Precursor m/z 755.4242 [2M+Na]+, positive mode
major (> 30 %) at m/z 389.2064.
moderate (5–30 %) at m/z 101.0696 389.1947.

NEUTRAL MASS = 366.2168
FORMULA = C20H26N6O
FRAGMENTS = 389.2064 C20H26N6NaO+, 101.0696 C4H9N2O+
SMILES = CNC(=O)CN1CCCN(c2nc(-c3cccnc3)nc3c2CCC3)CC1
INSTRUMENT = Bruker timsTOF Pro 2
COLLISION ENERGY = 60 eV
